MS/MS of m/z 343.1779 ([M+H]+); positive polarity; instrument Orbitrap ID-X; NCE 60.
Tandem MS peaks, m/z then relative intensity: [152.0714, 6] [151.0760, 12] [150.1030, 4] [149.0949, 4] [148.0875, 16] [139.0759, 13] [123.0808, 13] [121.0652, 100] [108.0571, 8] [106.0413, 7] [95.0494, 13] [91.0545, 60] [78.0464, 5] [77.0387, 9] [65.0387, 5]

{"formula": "C18H22N4O3", "groups": "amide, methoxy, aniline nitrogen, benzene ring, pyrrolidine, pyrimidine", "name": "N-[(2,5-dimethoxyphenyl)methyl]-2-(pyrrolidin-1-yl)pyrimidine-4-carboxamide", "smiles": "COc1ccc(OC)c(CNC(=O)c2ccnc(N3CCCC3)n2)c1"}
